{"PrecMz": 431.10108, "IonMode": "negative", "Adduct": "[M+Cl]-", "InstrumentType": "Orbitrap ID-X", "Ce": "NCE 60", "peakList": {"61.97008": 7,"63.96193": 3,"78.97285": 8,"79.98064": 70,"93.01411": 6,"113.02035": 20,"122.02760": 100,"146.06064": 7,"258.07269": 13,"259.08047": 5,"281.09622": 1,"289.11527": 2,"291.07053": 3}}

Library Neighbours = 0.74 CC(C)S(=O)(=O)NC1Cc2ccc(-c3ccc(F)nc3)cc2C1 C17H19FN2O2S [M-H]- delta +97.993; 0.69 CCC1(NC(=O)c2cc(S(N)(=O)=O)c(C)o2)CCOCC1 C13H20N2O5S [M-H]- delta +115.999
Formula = C19H22F2N2O3S
Fragments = 122.02760 C3H8NO2S-, 113.02035 C6H3F2-, 79.98064 H2NO2S-
Rdbe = 9
Class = Benzene and substituted derivatives / Anilides
Smiles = O=S(=O)(NCC(C)c1ccc(NC(=O)c2cc(F)cc(F)c2)cc1)C(C)C
